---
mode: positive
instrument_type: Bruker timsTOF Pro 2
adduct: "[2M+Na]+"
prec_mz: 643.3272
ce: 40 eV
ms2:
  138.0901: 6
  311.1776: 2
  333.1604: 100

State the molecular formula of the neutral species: C16H23FN2O3. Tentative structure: CC(COc1ccc(F)cc1)NC(=O)N1CCC(C)C1CO.
